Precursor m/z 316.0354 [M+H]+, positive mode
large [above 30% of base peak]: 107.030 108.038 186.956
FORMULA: C13H15BrFNO2
RDBE: 6
GROUPS: carboxylic acid; tertiary amine; benzene ring; piperidine; aryl fluoride; aryl bromide
SMILES: c1c(Br)ccc(CN2CCCC(C(=O)O)C2)c1F
INSTRUMENT: Bruker timsTOF Pro 2
COLLISION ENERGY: 60 eV
CCS: 162.8
